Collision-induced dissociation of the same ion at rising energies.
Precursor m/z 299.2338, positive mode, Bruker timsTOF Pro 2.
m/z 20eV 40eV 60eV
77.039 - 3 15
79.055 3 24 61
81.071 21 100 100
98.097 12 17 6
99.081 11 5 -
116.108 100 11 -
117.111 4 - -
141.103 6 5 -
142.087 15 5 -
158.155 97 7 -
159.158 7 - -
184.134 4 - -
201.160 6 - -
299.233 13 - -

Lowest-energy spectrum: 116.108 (C6H14NO+) on top. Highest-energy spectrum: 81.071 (C6H9+) on top.
1. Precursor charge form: [M+H]+
2. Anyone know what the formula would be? C16H30N2O3
3. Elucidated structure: C1CCC1(CCO)NC(=O)NC1CCC(OC(C)C)CC1
